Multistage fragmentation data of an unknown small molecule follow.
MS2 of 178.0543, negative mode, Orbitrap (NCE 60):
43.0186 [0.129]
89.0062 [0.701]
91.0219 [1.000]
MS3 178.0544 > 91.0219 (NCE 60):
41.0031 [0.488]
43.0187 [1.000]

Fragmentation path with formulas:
C6H12NO3S- -(C3H5NO2)-> C3H7OS-
Question: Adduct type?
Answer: [M-H]-
Question: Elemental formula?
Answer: C6H13NO3S
Question: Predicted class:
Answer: Amino acids, peptides, and analogues
Question: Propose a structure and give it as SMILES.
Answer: NC(CSCCCO)C(=O)O
Question: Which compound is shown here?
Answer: Fudosteine
